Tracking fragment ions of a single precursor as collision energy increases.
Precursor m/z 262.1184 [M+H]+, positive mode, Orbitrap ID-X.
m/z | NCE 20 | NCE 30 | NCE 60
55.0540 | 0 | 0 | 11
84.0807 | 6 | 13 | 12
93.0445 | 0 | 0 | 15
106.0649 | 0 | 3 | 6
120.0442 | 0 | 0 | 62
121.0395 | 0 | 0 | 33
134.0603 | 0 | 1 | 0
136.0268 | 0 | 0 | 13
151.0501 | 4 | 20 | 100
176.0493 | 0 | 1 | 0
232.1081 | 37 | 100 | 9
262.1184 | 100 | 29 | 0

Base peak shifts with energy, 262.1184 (C13H16N3O3+) first, then 151.0501 (C7H7N2O2+) at the top of the ramp.
FORMULA	C13H15N3O3
NAME	4-[5-(3-ethyloxetan-3-yl)-1,2,4-oxadiazol-3-yl]-3-methoxypyridine
SMILES	CCC1(c2nc(-c3ccncc3OC)no2)COC1
